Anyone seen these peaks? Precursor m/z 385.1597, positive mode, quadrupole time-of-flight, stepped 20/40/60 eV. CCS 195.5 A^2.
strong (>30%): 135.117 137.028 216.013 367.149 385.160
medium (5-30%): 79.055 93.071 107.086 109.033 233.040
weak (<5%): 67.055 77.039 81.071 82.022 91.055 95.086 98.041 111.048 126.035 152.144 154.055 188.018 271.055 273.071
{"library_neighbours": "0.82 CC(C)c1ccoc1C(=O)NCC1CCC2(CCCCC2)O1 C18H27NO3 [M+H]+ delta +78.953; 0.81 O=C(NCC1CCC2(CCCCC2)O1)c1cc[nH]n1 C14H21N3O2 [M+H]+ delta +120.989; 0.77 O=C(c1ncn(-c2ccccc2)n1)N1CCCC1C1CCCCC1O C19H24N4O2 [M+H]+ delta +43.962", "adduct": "[M+H]+", "formula": "C18H25FN2O4S", "smiles": "CS(=O)(=O)Nc1cc(C(=O)NCC2CCC3(CCCCC3)O2)ccc1F"}
